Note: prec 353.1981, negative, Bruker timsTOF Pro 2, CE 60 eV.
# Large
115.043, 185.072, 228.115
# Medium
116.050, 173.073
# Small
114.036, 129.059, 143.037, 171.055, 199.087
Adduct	[M-H]-
Neutral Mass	354.2056
Candidate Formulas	C20H26N4O2 (-0.6 ppm), C17H30ClF3N2 (+1.2 ppm), C15H29F3N4S (-3.2 ppm), C17H27FN4O3 (-3.8 ppm), C12H27FN6O5 (+7.6 ppm); 35 CHNOPSFCl formulas within 10 ppm
Formula	C20H26N4O2
Precursor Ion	C20H25N4O2-
Fragments	228.115 C13H14N3O-, 185.072 C11H9N2O-, 173.073 C10H9N2O-, 171.055 C10H7N2O-, 116.050 C8H6N-, 115.043 C8H5N-
Groups	amide; urea; benzene ring; indole; piperazine
Smiles	O=C(NC1CCCCC1)N1CCN(C(=O)c2ccc3[nH]ccc3c2)CC1
